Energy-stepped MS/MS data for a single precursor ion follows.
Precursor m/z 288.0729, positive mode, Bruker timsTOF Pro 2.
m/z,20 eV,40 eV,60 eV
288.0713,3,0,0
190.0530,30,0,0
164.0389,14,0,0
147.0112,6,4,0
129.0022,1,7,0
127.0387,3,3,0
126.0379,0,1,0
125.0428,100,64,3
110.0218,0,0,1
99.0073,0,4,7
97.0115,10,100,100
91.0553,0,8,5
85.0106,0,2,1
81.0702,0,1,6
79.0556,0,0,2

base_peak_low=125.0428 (C7H9S+); base_peak_high=97.0115 (C5H5S+)
Q: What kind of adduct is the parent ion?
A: [M+H]+
Q: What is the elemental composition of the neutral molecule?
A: C12H17NO3S2
Q: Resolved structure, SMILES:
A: CC(Cc1cccs1)NC(=O)C1CCS(=O)(=O)C1
